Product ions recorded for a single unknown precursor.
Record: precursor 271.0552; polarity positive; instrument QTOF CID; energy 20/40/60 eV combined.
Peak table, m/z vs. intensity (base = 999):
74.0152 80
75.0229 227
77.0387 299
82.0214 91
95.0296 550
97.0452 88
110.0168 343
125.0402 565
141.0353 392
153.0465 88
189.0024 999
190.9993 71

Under [M+H]+, neutral M equals 271.0552 - 1.0073 = 270.0479 Da.
Accurate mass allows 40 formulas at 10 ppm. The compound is C11H11FN2O3S (+1.8 ppm, 7 rings plus double bonds).
Peak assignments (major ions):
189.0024 C7H6FO3S+, loss of C4H6N2
125.0402 C7H6FO+, loss of C4H6N2O2S
110.0168 C6H3FO+, loss of C5H9N2O2S
95.0296 C6H4F+, loss of C5H8N2O3S
77.0387 C6H5+, loss of C5H7FN2O3S; phenyl
These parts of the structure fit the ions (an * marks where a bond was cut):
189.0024 *S(=O)(=O)c1ccc(F)c(OC)c1
125.0402 *c1ccc(F)c(OC)c1
110.0168 *Oc1cc(*)ccc1F
95.0296 *c1ccc(F)c(*)c1
Match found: C11H11FN2O3S / c1cc(S(=O)(=O)n2ccc(C)n2)cc(OC)c1F
